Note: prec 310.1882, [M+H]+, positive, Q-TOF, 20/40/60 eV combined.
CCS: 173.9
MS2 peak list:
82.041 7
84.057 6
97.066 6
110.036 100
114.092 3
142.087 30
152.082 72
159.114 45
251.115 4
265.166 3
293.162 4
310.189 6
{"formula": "C14H23N5O3", "smiles": "CC(C)n1nccc1NC(=O)NCC1(C(N)=O)CCOCC1"}
